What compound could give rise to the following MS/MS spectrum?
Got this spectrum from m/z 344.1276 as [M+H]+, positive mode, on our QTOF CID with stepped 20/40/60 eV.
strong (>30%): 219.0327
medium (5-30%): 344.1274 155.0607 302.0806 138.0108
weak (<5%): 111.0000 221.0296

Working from [M+H]+: M = 344.1276 - 1.0073 = 343.1203 Da.
68 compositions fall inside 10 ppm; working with C17H18ClN5O (+1.0 ppm; RDBE 11).
Can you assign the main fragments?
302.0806 C14H13ClN5O+, loss of propene (C3H6)
219.0327 C11H8ClN2O+, loss of C6H11N3
155.0607 C10H7N2+, loss of C7H12ClN3O
111.0000 C6H4Cl+, loss of C11H15N5O
Fragment-to-structure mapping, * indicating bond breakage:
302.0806 *n1cc(NC(=O)c2nn(-c3ccccc3Cl)cc2C)cn1
219.0327 *C(=O)c1nn(-c2ccccc2Cl)cc1C
155.0607 *c1ccccc1-n1cc(C)c(*)n1
111.0000 *c1ccccc1Cl
Spectrum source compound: Cc1cn(-c2ccccc2Cl)nc1C(=O)Nc1cnn(C(C)C)c1, C17H18ClN5O.
